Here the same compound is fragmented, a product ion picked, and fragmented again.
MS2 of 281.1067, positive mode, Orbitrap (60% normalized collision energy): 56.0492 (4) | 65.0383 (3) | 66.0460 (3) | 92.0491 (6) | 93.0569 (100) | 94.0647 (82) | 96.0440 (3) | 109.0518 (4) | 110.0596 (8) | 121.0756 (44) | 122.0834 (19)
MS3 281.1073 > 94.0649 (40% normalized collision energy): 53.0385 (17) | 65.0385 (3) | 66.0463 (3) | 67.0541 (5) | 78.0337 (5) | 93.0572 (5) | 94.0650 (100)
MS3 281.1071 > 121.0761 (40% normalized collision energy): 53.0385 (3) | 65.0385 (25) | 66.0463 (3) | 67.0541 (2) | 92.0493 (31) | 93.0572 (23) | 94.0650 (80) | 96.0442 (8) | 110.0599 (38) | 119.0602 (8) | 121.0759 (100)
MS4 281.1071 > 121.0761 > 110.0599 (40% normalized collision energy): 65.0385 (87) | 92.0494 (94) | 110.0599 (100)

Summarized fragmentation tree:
C12H17N4O2S+ -(C6H9N3O2S)-> C6H8N+
C12H17N4O2S+ -(C5H8N2O2S)-> C7H9N2+
What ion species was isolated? [M+H]+
From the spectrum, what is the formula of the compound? C12H16N4O2S
Structure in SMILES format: CCn1cc(S(=O)(=O)N(C)c2cccc(C)n2)cn1
